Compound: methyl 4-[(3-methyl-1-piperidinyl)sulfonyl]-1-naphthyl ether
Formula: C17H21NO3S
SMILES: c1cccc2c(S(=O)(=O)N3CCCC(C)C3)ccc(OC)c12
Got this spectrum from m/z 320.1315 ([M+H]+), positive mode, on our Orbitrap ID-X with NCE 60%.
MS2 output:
173.059	100
175.075	99
145.064	50
142.041	27
157.064	25
155.060	20
128.062	15
98.096	13
129.069	4
127.054	3
117.069	3
